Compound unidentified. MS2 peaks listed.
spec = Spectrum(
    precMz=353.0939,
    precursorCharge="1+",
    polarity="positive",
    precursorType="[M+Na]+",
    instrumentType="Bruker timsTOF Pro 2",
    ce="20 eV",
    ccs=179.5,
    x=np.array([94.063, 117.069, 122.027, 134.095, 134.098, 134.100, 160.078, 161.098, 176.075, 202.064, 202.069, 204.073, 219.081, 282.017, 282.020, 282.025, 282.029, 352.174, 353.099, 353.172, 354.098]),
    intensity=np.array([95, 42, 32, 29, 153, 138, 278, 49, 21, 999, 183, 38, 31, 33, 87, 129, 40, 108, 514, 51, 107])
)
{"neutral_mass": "330.1050", "precursor_ion": "C14H19FN2NaO4S+", "fragments": "282.025 C12H9FNO4S+, 282.020 C10H10FNNaO4S+, 202.064 C10H10FNNaO+, 117.069 C9H9+, 94.063 C4H9NNa+", "neutral_losses": "C4H9N (pyrrolidine) to 282.020", "formula": "C14H19FN2O4S", "rdbe": "6", "groups": "carboxylic acid, sulfonamide, benzene ring, pyrrolidine, aryl fluoride", "smiles": "O=C(O)C(CNS(=O)(=O)N1CCCC1)Cc1cccc(F)c1"}
